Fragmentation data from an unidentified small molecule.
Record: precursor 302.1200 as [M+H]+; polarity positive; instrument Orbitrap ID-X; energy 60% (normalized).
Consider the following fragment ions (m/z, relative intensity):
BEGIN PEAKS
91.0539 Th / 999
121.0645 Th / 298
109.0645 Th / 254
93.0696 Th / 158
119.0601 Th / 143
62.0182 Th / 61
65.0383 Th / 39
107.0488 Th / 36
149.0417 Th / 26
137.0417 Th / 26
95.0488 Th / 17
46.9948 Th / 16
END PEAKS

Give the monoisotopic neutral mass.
301.1136
Ion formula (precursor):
C17H20NO2S+
Major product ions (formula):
121.0645 C8H9O+; 109.0645 C7H9O+; 107.0488 C7H7O+; 93.0696 C7H9+; 91.0539 C7H7+; 65.0383 C5H5+
m/z 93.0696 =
C7H9+
Neutral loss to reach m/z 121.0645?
C9H11NOS
Substructure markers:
91.0539 = benzyl/tropylium
Based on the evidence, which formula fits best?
C17H19NO2S
What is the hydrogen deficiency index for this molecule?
9
What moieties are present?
amide; methoxy; thioether; benzene ring
Can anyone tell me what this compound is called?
N-(2-methoxybenzyl)-2-[(4-methylphenyl)sulfanyl]acetamide
Assigned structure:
Cc1ccc(SCC(=O)NCc2ccccc2OC)cc1
